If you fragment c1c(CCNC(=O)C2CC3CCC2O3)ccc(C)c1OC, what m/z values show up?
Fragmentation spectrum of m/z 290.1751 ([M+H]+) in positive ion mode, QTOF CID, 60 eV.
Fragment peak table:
mz = { 91.055, 77.039, 117.070, 134.073, 115.055, 119.086, 79.055, 149.097 };
ab = { 1.000, 0.415, 0.381, 0.375, 0.338, 0.263, 0.255, 0.212 };
ion = ["C7H7+", "C6H5+", "C9H9+", "C9H10O+", "C9H7+", "C9H11+", "C6H7+", "C10H13O+"]
Collision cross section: 169.9
